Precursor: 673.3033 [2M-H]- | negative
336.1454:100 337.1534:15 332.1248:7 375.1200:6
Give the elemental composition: C18H19N5O2
Fragment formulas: 336.1454 C18H18N5O2-
MS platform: Bruker timsTOF Pro 2
Collision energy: 20 eV
CCS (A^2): 246.6
